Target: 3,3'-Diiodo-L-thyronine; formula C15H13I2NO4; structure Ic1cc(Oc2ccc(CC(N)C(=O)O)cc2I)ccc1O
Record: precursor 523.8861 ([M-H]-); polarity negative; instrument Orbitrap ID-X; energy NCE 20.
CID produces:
523.885 100 C15H12I2NO4-
126.905 66 I-
506.858 30 C15H9I2O4-
351.982 24 C14H11INO2-
72.009 14 C2H2NO2-
352.990 9 C14H12INO2-
478.863 8 C14H9I2O3-
396.980 5 C15H12INO4-
336.972 4 C14H10IO2-
450.869 3 C13H9I2O2-
